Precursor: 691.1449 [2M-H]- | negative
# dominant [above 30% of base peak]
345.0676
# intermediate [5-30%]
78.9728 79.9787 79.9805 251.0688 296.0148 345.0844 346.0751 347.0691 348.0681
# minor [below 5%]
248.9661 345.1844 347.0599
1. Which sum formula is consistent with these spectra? C14H19ClN2O4S
2. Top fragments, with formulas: 79.9805 H2NO2S-
3. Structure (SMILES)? COc1cc(Cl)ccc1C(=O)N1CCCC(CS(N)(=O)=O)C1
4. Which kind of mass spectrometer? Bruker timsTOF Pro 2
5. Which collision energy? stepped 20/40/60 eV
6. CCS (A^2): 240.4
